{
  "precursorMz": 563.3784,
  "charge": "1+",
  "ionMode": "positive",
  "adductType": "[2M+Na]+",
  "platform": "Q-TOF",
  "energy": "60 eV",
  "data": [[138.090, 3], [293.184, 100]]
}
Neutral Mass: 270.1943
Formula: C14H26N2O3
Fragments: 293.184 C14H26N2NaO3+
Rdbe: 3
Smiles: COC1CCCC(NC(=O)NCC2CCC(O)C2)C1
